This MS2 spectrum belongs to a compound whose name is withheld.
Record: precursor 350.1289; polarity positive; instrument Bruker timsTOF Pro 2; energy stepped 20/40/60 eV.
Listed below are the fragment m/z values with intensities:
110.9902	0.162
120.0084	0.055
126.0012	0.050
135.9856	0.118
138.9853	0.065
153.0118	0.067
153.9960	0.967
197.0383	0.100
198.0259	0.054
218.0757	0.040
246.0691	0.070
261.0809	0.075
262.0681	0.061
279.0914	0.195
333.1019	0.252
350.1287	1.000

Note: [M+H]+ assumed; M = 350.1289 - 1.0073 = 349.1216 Da.
For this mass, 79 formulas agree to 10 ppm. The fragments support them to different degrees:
C9H25Cl2N7OS -0.6 ppm, 73%
C12H20FN5O4S -1.1 ppm, 85%
C15H19N5O3S +2.2 ppm, 97%
C13H21FN3O5P +3.8 ppm, 79%
C10H20ClN9OS +4.6 ppm, 93%
Preferred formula C15H19N5O3S -- +2.2 ppm, RDBE 9, strongest fragment support.
Main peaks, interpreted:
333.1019 C15H17N4O3S+, loss of ammonia (H3N)
279.0914 C12H15N4O2S+, loss of C3H5NO
261.0809 C12H13N4OS+, loss of C3H7NO2
246.0691 C12H12N3OS+, loss of C3H8N2O2
197.0383 C8H9N2O2S+, loss of C7H11N3O
153.9960 C6H4NO2S+, loss of C9H16N4O
153.0118 C6H5N2OS+, loss of C9H15N3O2
135.9856 C6H2NOS+, loss of C9H18N4O2
110.9902 C5H3OS+, loss of C10H17N5O2
Output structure CC(C)c1n[nH]c(C2CN(C(=O)c3cc(C(N)=O)cs3)CCO2)n1, formula C15H19N5O3S.
